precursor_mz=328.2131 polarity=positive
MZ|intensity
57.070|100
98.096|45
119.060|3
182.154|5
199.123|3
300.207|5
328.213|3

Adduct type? [M+H]+
Assigned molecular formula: C18H25N5O
What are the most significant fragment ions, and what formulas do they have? 182.154 C11H20NO+; 98.096 C6H12N+; 57.070 C4H9+
In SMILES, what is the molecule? CC(C)(C)C(=O)N1CCC(Cn2cc(-c3ccccn3)nn2)CC1
Instrument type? Orbitrap ID-X
Energy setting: NCE 30
